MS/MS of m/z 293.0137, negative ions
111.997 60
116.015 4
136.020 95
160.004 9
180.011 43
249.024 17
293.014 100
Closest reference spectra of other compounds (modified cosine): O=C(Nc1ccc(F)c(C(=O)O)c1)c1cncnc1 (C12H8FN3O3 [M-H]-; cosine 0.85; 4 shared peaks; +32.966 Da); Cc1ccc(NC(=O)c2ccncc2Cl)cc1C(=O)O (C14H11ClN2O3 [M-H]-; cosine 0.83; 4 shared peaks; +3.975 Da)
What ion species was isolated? [M-H]-
MONOISOTOPIC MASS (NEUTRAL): 294.0207
State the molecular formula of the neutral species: C13H8ClFN2O3
Write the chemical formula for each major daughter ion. 249.024 C12H7ClFN2O-, 180.011 C8H3FNO3-, 160.004 C8H2NO3-, 136.020 C7H3FNO-, 116.015 C7H2NO-
Functional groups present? carboxylic acid, amide, benzene ring, pyridine, aryl fluoride, aryl chloride
Annotation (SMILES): c1(Cl)cnccc1C(=O)Nc1ccc(F)c(C(=O)O)c1
Instrument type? Bruker timsTOF Pro 2
Energy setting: 20 eV
CCS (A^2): 161.0
